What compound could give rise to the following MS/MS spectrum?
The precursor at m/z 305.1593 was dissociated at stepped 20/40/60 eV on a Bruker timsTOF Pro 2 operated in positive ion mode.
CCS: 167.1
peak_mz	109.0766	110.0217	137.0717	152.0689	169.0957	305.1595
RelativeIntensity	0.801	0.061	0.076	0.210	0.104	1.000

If [M+H]+ is correct, the neutral compound is 305.1593 - 1.0073 = 304.1520 Da.
Candidate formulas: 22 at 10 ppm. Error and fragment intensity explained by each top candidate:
C13H19F3N4O +3.0 ppm, 100%
C11H16N10O +3.8 ppm, 100%
C10H20N6O5 +8.2 ppm, 100%
Fragment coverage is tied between C13H19F3N4O and C11H16N10O; the assignment is C13H19F3N4O (+3.0 ppm, RDBE 5).
So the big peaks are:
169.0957 C6H12F3N2+, loss of C7H8N2O
152.0689 C6H9F3N+, loss of C7H11N3O
137.0717 C7H9N2O+, loss of C6H11F3N2
110.0217 C3H3F3N+, loss of C10H17N3O
109.0766 C6H9N2+, loss of C7H11F3N2O
Solution: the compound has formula C13H19F3N4O and SMILES Cc1n[nH]c(C)c1CC(=O)NC1CCN(CC(F)(F)F)C1.
